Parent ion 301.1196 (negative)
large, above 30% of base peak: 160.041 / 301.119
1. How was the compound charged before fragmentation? [M-H]-
2. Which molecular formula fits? C16H18N2O4
3. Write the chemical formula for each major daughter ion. 160.041 C9H6NO2-
4. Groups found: amide; imide; benzene ring
5. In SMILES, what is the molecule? O1CCCC1CCNC(=O)c1ccc2c(c1)C(=O)N(C)C2=O
6. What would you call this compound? 2-methyl-1,3-dioxo-N-[2-(oxolan-2-yl)ethyl]-2,3-dihydro-1H-isoindole-5-carboxamide
7. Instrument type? Bruker timsTOF Pro 2
8. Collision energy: 20 eV
9. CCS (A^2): 176.5
